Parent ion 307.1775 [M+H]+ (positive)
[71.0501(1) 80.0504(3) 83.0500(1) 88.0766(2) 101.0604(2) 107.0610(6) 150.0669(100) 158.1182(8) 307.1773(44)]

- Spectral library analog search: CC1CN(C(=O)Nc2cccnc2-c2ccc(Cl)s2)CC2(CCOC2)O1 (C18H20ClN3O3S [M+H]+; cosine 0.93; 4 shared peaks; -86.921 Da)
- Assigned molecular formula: C15H22N4O3
- Fragment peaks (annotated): 158.1182 C8H16NO2+; 150.0669 C7H8N3O+; 107.0610 C6H7N2+
- Elucidated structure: Cc1cc(NC(=O)N2CC(C)OC3(CCOC3)C2)nnc1C
- Instrument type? Bruker timsTOF Pro 2
- Collision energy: stepped 20/40/60 eV
- CCS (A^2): 175.9
